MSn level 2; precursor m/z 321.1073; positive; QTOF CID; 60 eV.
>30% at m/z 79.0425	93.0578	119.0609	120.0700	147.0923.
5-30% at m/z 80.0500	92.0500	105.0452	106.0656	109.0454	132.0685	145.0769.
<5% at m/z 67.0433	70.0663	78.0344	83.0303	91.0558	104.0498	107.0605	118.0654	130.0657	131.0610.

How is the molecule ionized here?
[M+H]+
What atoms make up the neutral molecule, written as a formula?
C16H17FN2O2S
Output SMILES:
O=S(=O)(Cc1ccc(F)cc1)N1CCCC1c1ccncc1
